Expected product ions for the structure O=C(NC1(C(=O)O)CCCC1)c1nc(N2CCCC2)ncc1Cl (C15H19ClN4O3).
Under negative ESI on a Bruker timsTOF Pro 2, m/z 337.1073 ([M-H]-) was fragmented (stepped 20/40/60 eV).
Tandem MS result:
High | 182.0485, 257.1400, 337.1066
Mid | 265.1224, 293.1175
Low | 228.1013, 229.1095, 229.1454
Collision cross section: 186.3
